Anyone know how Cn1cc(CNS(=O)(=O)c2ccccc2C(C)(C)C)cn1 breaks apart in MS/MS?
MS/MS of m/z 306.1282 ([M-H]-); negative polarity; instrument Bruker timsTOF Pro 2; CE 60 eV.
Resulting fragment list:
{138.0135 ... 100 C5H4N3S-, 122.9896 ... 48 C6H3OS-, 122.9868 ... 10, 112.9838 ... 2, 106.0434 ... 4, 106.0409 ... 3, 92.0497 ... 4, 79.9815 ... 2 H2NO2S-, 78.9738 ... 26 HNO2S-, 64.9707 ... 16 HO2S-, 63.9623 ... 49 O2S-}
CCS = 173.8
